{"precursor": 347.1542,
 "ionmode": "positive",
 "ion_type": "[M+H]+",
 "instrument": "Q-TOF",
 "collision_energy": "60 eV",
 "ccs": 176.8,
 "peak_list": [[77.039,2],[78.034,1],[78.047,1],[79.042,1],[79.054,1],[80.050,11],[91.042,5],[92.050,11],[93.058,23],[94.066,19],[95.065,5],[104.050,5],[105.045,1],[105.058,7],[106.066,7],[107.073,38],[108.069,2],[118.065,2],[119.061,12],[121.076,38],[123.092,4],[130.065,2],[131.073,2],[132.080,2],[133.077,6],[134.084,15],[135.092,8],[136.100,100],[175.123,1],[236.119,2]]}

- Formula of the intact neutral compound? C17H22N4O2S
- Translate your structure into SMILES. CNS(=O)(=O)c1ccc2c(c1)N(Cc1ccnc(N(C)C)c1)CC2
